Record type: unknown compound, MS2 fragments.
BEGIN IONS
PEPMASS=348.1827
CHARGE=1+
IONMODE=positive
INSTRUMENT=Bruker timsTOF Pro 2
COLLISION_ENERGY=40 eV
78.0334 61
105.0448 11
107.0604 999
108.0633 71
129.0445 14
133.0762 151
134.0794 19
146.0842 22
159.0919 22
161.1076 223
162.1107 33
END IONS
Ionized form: [M+H]+
Assigned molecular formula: C20H21N5O
Identify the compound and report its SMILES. CN(C(=O)c1cnc2ccccc2n1)C1CCN(c2ccccn2)CC1
